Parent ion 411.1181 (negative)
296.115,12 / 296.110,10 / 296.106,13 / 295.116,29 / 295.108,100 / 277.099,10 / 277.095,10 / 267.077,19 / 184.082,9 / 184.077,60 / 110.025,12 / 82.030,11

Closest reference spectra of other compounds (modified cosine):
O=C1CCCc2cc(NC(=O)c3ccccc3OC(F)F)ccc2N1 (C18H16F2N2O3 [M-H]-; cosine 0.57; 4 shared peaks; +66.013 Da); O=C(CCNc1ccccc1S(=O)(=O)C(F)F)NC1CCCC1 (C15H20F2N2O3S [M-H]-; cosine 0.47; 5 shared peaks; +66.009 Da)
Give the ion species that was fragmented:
[M+HCOO]-
Formula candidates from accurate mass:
C18H17F3N2O3 (+2.1 ppm), C13H18ClF3N6O (+4.4 ppm), C13H20F2N4O4S (+7.0 ppm); 119 CHNOPSFCl formulas within 10 ppm
Composition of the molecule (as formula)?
C18H17F3N2O3
Key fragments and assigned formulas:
295.108 C17H15N2O3-, 267.077 C15H11N2O3-, 184.077 C12H10NO-, 110.025 C5H4NO2-, 82.030 C4H4NO-
Q: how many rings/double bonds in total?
10
Which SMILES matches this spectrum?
COc1ccc(-c2cncc(C(=O)N3CCC(O)(C(F)(F)F)C3)c2)cc1
Which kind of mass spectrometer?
Bruker timsTOF Pro 2
Which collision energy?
40 eV
Collision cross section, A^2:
191.1
